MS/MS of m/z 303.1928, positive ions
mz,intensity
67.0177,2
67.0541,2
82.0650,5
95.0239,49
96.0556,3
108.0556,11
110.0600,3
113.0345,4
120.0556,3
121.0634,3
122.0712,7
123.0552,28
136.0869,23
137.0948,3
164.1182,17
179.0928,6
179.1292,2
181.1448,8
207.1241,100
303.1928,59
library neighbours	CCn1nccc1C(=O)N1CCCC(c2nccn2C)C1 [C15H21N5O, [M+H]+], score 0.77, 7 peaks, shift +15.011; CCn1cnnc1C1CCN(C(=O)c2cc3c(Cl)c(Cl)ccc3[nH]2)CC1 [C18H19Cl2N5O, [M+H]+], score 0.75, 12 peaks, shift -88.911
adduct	[M+H]+
neutral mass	302.1855
formula	C15H22N6O
precursor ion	C15H23N6O+
groups	amide, piperidine, pyrazole
smiles	CCn1cnnc1C1CCN(C(=O)c2ccnn2CC)CC1
name	1-(1-ETHYL-1H-PYRAZOLE-5-CARBONYL)-4-(4-ETHYL-4H-1,2,4-TRIAZOL-3-YL)PIPERIDINE
instrument	Orbitrap ID-X, MSn scans merged into one pseudo-MS2
collision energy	merged NCE 20/30/40/60
